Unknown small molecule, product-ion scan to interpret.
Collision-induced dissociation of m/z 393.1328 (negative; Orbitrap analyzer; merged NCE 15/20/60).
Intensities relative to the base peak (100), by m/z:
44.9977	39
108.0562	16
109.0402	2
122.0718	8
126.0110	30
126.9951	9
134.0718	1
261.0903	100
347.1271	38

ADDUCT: [M+HCOO]-
NEUTRAL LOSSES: CH2O2 (formic acid from the adduct) to 347.1271
FORMULA: C17H21ClN4O2
SMILES: Cc1ccc(NCCNC(=O)C(C)(C)Oc2ccc(Cl)cc2)nn1
